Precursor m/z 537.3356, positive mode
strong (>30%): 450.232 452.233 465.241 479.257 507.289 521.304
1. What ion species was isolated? [M+H]+
2. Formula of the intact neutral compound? C33H40N6O
3. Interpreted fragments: 507.289 C31H35N6O+, 465.241 C28H29N6O+, 452.233 C27H28N6O+
4. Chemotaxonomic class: Organoheterocyclic compounds > Benzimidazoles > Phenylbenzimidazoles
5. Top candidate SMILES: CN1CCN(c2ccc3nc(-c4ccc5nc(-c6cc(C(C)(C)C)c(O)c(C(C)(C)C)c6)[nH]c5c4)[nH]c3c2)CC1
6. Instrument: Orbitrap ID-X
7. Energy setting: 75% (normalized)
